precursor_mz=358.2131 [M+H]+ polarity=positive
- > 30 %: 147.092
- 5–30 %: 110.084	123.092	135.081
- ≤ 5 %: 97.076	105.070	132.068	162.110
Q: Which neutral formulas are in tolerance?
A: C14H33Cl2N5O (-1.1 ppm), C20H27N3O3 (+1.6 ppm), C17H34ClF2NS (-2.9 ppm); 41 CHNOPSFCl formulas within 10 ppm
Q: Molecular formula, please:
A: C20H27N3O3
Q: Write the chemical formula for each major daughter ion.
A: 147.092 C9H11N2+, 135.081 C9H11O+, 123.092 C7H11N2+, 110.084 C6H10N2+, 105.070 C8H9+
Q: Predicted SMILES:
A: COC1CC(c2nc(C)c(C)[nH]2)N(C(=O)COc2cc(C)ccc2C)C1
Q: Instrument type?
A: Bruker timsTOF Pro 2
Q: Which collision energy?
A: 40 eV
Q: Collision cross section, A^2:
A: 186.8
